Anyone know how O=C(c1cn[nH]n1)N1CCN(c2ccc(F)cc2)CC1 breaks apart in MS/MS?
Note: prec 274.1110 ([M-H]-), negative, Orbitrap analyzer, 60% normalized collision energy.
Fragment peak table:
40.0188 (6); 41.0141 (30); 41.9981 (37); 65.9980 (24); 66.0344 (74); 68.0249 (18); 81.0214 (5); 82.0292 (7); 94.0294 (5); 95.0297 (8); 96.0451 (5); 110.0406 (100); 134.0406 (32); 136.0562 (29); 137.0463 (6); 179.0983 (7)
